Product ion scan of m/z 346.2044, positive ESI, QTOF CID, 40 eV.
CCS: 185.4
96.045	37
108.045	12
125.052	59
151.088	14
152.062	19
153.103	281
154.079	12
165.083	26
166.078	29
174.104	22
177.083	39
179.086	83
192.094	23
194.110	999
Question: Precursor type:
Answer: [M+H]+
Question: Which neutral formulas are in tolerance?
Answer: C18H24FN5O (+1.8 ppm), C14H29F2NO6 (+2.4 ppm), C12H26F3N5O3 (-4.8 ppm), C20H27NO4 (+9.0 ppm), C18H29F2NOS (+9.7 ppm); 27 CHNOPSFCl formulas within 10 ppm
Question: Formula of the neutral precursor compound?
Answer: C18H24FN5O
Question: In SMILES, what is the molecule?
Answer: C1(Oc2ccnc(CN(C)C)c2)CCN(c2ncnc(CC)c2F)C1
